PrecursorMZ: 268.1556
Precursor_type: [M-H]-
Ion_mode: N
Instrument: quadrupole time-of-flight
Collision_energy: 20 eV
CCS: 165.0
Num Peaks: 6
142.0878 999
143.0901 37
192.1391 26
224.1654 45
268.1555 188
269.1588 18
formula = C14H23NO4
neutral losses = CO2 (carbon dioxide) to 224.1654
smiles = COC1(CC(=O)N2CCCC(C)(C(=O)O)C2)CCC1
